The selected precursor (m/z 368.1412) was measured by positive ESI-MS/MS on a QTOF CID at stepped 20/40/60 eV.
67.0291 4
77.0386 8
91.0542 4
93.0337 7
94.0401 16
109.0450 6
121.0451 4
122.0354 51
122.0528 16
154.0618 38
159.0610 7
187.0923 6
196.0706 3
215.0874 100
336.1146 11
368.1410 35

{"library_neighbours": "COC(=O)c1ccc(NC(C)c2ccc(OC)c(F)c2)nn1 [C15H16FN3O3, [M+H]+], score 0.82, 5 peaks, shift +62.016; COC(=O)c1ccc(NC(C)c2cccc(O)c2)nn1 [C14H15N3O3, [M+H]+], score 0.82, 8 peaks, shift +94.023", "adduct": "[M+H]+", "formula": "C20H18FN3O3", "precursor_ion": "C20H19FN3O3+", "fragments": "336.1146 C19H15FN3O2+, 215.0874 C14H12FO+, 159.0610 C11H8F+, 122.0528 C8H7F+, 122.0354 C5H4N3O+, 94.0401 C4H4N3+, 93.0337 C6H5O+, 77.0386 C6H5+", "neutral_losses": "CH4O (methanol) to 336.1146", "rdbe": "13", "smiles": "c1(Oc2ccccc2)ccc(C(C)Nc2ccc(C(=O)OC)nn2)cc1F"}
